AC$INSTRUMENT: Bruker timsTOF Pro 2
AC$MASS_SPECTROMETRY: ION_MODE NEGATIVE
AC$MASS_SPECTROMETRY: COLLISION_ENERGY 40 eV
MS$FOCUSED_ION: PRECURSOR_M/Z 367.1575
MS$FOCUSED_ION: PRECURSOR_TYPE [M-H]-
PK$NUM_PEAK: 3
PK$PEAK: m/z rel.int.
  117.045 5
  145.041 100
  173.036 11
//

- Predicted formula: C20H21FN4O2
- Tentative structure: O=C(Cn1c(=O)[nH]c2ccccc21)N1CCN(Cc2cccc(F)c2)CC1
